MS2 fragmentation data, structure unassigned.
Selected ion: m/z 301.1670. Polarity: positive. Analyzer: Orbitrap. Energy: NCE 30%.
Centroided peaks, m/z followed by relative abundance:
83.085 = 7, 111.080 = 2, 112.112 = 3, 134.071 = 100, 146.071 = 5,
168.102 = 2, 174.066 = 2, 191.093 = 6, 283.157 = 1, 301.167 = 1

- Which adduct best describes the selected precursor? [M+H]+
- Formula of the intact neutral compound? C16H20N4O2
- Structure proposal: O=C(CNC(=O)C1CCCCC1)Nc1nc2ccccc2[nH]1
